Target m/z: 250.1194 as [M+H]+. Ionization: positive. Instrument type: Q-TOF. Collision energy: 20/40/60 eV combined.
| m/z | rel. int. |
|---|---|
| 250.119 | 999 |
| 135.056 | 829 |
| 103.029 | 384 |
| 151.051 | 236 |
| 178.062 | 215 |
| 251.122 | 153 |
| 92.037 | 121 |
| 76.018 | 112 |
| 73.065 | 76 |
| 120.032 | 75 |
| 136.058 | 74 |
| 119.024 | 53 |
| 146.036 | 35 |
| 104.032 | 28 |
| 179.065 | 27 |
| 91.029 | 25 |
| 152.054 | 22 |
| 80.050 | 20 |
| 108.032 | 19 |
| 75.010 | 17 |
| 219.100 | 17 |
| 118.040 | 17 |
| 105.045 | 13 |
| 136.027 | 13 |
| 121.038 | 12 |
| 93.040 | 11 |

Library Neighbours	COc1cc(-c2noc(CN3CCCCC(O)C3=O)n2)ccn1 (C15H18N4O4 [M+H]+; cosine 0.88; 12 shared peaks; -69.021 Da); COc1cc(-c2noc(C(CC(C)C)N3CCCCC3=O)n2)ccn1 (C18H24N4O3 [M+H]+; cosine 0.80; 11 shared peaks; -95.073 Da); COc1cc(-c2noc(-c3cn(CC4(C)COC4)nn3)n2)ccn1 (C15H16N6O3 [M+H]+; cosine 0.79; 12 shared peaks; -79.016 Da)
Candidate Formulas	C12H15N3O3 (+3.1 ppm), C11H20ClNO3 (-4.2 ppm), C10H12FN7 (-6.8 ppm), C12H15F4N (-7.8 ppm); 9 CHNOPSFCl formulas within 10 ppm
Formula	C12H15N3O3
Groups	methoxy, pyridine
Smiles	COc1cc(-c2noc(C(C)(C)OC)n2)ccn1
